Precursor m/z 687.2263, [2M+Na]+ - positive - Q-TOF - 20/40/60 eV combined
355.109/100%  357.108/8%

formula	C17H20N2O3S
